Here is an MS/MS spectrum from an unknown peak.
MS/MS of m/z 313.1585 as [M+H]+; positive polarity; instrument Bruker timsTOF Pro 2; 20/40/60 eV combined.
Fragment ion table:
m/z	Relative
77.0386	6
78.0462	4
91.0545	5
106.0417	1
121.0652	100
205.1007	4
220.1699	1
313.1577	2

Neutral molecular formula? C15H24N2O3S
Which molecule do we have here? N-[(4-methoxyphenyl)methyl]-N,3-dimethylpiperidine-1-sulfonamide
Best-matching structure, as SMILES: COc1ccc(CN(C)S(=O)(=O)N2CCCC(C)C2)cc1
